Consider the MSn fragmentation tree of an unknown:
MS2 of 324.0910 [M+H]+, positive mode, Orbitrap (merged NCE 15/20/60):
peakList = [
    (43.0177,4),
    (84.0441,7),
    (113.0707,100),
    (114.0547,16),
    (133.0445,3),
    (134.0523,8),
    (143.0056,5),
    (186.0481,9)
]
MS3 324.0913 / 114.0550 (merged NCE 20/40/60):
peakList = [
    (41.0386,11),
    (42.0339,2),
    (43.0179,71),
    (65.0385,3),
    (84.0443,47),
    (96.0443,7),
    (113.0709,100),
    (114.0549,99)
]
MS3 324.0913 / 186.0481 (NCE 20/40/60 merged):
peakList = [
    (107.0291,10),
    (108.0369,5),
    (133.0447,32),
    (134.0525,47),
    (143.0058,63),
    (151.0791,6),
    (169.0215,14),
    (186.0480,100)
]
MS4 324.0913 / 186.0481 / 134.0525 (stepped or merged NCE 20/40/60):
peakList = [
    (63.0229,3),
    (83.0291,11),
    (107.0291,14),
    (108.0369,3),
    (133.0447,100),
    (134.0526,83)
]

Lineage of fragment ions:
C15H16ClFN3O2+, minus C6H6N2O2 gives C9H10ClFN+, minus ClH3N gives C9H7F+
- Suggest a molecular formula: C15H15ClFN3O2
- Structure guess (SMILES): Cc1cc(CNC(=O)NC2CC2c2ccc(Cl)c(F)c2)no1
